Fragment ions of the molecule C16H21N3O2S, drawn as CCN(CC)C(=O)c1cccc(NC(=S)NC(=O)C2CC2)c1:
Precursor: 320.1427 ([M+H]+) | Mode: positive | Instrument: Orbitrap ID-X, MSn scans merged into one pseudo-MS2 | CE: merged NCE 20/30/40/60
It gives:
	44.0131|4 "CH2NO+"
	63.0228|13
	69.0333|2 "C4H5O+"
	72.0443|6 "C3H6NO+"
	90.0337|33 "C6H4N+"
	100.0756|2 "C5H10NO+"
	106.9949|6
	120.0442|2 "C7H6NO+"
	134.0058|54 "C7H4NS+"
	152.0164|25
	162.0008|100 "C8H4NOS+"
	162.0118|17
	193.1335|3 "C11H17N2O+"
	235.0901|91 "C12H15N2OS+"
	247.0537|8 "C12H11N2O2S+"
	252.1168|4 "C12H18N3OS+"
	320.1429|8 "C16H22N3O2S+"
